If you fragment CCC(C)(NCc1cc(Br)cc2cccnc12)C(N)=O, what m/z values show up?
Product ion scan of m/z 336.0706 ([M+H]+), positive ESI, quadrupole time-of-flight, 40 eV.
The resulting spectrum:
141.058: 15
219.976: 100
291.049: 11
